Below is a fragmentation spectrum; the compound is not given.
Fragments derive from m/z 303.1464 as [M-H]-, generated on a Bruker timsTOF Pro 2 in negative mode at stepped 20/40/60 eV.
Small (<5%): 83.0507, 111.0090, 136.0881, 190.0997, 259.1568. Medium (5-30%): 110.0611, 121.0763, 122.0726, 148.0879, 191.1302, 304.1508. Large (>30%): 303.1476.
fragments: 191.1302 C10H15N4-, 148.0879 C8H10N3-, 122.0726 C6H8N3-, 121.0763 C7H9N2-, 110.0611 C6H8NO-
formula: C15H20N4O3
rdbe: 8
groups: carboxylic acid, amide, aniline nitrogen, piperazine, pyrimidine
smiles: Cc1cc(N2CCN(C(=O)C3CC3C(=O)O)CC2)nc(C)n1
